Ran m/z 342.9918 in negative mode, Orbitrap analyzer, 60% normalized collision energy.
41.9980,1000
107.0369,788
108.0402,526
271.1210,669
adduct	[M+Cl]-
neutral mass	308.0232
candidate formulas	C11H5F5N2O3 (+1.2 ppm), C11H14ClFN2OS2 (+1.3 ppm), C13H10Cl2N4O (-2.5 ppm), C13H5N6O2P (+4.0 ppm), C10H10ClF5O3 (-4.8 ppm); 47 CHNOPSFCl formulas within 5 ppm
formula	C13H10Cl2N4O
precursor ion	C13H10Cl3N4O-
